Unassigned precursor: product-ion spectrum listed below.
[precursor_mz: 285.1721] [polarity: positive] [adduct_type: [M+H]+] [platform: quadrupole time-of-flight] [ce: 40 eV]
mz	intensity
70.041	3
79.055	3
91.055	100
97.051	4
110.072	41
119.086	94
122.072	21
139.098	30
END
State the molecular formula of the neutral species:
C16H20N4O
Connectivity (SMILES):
c1(CNC(=O)C(C)(C)c2ccccc2)nncn1C1CC1
